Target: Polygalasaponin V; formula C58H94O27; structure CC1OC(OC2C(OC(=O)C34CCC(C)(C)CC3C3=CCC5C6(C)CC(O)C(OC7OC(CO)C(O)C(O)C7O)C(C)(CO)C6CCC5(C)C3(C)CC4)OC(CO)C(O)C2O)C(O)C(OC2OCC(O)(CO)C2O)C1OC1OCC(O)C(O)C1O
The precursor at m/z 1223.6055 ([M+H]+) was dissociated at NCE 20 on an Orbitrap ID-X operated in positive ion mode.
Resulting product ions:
strong (>30%): 279.1072 453.3358 471.3462
medium (5-30%): 111.0435 115.0384 129.0540 147.0645 273.0970 309.1176 407.3302 423.3255 435.3253
